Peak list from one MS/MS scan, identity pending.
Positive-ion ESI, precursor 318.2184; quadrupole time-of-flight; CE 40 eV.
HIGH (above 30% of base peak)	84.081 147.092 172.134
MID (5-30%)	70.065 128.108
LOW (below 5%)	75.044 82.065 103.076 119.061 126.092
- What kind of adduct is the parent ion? [M+H]+
- Neutral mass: 317.2103
- Report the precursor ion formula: C18H28N3O2+
- Main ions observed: 172.134 C9H18NO2+, 147.092 C9H11N2+, 84.081 C5H10N+
- Which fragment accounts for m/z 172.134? C9H18NO2+
- Precursor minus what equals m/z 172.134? C9H10N2
- Characteristic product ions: 70.065 = pyrrolinium (proline/pyrrolidine immonium)
- Chemical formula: C18H27N3O2
- Degrees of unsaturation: 7
- Groups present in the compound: alcohol; tertiary amine; benzene ring; pyrrolidine; imidazole
- Predicted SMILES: CCOCC(O)CN1CCCC1c1nc2ccccc2n1CC
